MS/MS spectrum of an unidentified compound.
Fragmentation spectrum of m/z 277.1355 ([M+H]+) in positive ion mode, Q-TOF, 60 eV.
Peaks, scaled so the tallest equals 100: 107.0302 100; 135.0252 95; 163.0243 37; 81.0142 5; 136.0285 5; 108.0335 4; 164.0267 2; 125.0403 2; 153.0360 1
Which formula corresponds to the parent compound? C15H17FN2O2. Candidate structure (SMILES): CNC1CCN(C(=O)c2ccc(F)c3occc23)CC1.
